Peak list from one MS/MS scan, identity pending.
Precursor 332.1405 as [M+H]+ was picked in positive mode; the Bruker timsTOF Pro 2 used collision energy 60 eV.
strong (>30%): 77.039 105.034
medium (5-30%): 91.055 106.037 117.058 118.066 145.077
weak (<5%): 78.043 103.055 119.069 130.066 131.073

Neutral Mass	331.1321
Precursor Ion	C20H18N3O2+
Fragments	145.077 C9H9N2+; 130.066 C9H8N+; 118.066 C8H8N+; 117.058 C8H7N+; 77.039 C6H5+
Diagnostic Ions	77.039 = phenyl
Formula	C20H17N3O2
Rdbe	14
Groups	amide, benzene ring, indole
Smiles	Cc1cc2cc(NC(=O)c3c(C)noc3-c3ccccc3)ccc2[nH]1
